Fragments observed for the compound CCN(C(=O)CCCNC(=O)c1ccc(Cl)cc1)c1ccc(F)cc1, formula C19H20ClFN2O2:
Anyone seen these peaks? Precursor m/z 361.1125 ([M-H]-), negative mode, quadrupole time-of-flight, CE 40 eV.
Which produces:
95.033 (rel. 8); 110.041 (rel. 21) (C6H5FN-); 111.000 (rel. 26); 111.057 (rel. 3); 136.057 (rel. 49) (C8H7FN-); 138.072 (rel. 100) (C8H9FN-); 167.026 (rel. 3); 194.037 (rel. 50) (C10H9ClNO-); 222.031 (rel. 14) (C11H9ClNO2-)
CCS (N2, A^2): 183.1
